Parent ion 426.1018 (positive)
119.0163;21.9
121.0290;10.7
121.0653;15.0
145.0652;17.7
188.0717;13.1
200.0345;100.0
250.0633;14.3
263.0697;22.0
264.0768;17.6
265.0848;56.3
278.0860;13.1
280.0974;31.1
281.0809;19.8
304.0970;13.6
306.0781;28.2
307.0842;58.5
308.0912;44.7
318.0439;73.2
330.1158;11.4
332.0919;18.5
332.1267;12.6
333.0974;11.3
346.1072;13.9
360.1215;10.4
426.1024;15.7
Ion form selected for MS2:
[M+H]+
Formula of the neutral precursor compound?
C22H19NO6S
Interpret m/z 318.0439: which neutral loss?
C7H8O
Propose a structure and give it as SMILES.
COc1cccc(C2c3c(oc4ccccc4c3=O)C(=O)N2C2CCS(=O)(=O)C2)c1
Proposed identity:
2-(1,1-dioxo-1lambda6-thiolan-3-yl)-1-(3-methoxyphenyl)-1H,2H,3H,9H-chromeno[2,3-c]pyrrole-3,9-dione
Instrument:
Bruker timsTOF Pro 2
CE:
40 eV
Collision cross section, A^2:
197.4
